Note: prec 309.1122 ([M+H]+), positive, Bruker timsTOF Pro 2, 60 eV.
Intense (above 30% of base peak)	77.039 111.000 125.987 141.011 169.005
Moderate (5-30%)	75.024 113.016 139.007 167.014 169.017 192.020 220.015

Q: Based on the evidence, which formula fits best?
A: C14H17ClN4O2
Q: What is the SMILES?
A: COc1cc(C(=O)Nc2ncnn2C(C)(C)C)ccc1Cl
